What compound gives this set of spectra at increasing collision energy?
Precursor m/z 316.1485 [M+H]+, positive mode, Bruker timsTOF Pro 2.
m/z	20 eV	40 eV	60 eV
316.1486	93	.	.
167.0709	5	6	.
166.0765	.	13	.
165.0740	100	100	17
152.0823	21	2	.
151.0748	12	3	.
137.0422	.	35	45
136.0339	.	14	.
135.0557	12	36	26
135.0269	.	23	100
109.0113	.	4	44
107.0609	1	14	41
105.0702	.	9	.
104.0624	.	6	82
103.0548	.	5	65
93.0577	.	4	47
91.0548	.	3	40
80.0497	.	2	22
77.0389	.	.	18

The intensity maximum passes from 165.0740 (C10H13S+) at low energy to 135.0269 (C8H7S+) at high energy.
Major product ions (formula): 165.0740 C10H13S+; 152.0823 C7H10N3O+; 151.0748 C7H9N3O+; 137.0422 C8H9S+; 136.0339 C8H8S+; 135.0557 C7H7N2O+; 135.0269 C8H7S+; 109.0113 C6H5S+. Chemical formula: C17H21N3OS. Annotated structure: CCSc1ccc(C(C)NC(=O)NCc2ccncc2)cc1.
